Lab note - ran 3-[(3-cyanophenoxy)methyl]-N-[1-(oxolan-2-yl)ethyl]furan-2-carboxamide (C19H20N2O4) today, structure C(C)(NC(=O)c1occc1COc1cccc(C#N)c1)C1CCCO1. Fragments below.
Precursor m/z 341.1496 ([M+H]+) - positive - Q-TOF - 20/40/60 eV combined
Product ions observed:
Mass | Relative intensity | annotation
:-: | :-: | :-:
97.066 | 0.03 | C6H9O+
99.081 | 0.33 | C6H11O+
109.029 | 0.18 | C6H5O2+
112.040 | 0.07 | C5H6NO2+
124.040 | 0.18 | C6H6NO2+
126.056 | 0.04 | C6H8NO2+
222.113 | 1.00 | C12H16NO3+
341.150 | 0.16 | C19H21N2O4+
